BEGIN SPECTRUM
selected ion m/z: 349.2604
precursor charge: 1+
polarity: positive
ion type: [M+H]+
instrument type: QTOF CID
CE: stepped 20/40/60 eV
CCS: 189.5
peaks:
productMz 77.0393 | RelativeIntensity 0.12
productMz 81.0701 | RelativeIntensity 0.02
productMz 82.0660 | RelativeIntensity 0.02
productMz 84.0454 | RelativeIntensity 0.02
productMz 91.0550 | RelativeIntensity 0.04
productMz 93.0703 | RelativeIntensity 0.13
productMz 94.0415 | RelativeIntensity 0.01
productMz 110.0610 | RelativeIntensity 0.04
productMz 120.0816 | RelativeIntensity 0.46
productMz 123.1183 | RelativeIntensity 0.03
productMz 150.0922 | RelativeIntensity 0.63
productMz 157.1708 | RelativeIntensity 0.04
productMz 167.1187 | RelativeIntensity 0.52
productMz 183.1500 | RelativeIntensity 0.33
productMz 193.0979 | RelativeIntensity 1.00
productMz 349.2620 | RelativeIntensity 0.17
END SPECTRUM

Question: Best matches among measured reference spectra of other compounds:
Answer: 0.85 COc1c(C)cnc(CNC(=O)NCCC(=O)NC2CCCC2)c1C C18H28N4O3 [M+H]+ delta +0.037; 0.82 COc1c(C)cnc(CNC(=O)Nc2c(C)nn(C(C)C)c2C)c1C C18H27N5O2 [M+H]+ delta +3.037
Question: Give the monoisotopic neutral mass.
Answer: 348.2525
Question: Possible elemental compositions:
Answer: C19H32N4O2 (+1.7 ppm), C12H29FN10O (+6.1 ppm), C14H30F2N8 (-8.7 ppm); 15 CHNOPSFCl formulas within 10 ppm
Question: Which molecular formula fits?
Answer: C19H32N4O2
Question: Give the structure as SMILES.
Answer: COc1c(C)cnc(CNC(=O)NC2CC(C)(C)NC(C)(C)C2)c1C
